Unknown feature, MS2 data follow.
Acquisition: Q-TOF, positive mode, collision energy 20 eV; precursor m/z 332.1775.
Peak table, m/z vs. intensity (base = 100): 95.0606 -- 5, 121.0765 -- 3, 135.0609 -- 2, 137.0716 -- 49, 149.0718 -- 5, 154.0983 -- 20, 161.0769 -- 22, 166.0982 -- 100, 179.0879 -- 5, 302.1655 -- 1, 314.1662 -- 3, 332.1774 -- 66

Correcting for [M+H]+, the parent compound comes out at 332.1775 - 1.0073 = 331.1702 Da.
Of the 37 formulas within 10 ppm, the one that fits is C18H22FN3O2 (+1.9 ppm, RDBE 9).
Diagnostic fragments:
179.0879 C11H12FO+, loss of C7H11N3O
161.0769 C11H10F+, loss of C7H13N3O2
95.0606 C5H7N2+, loss of C13H16FNO2
The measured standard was N-{[(2R,3S)-2-(4-fluorophenyl)oxolan-3-yl]methyl}-3-(1-methyl-1H-pyrazol-5-yl)propanamide (C18H22FN3O2), SMILES Cn1nccc1CCC(=O)NCC1CCOC1c1ccc(F)cc1.
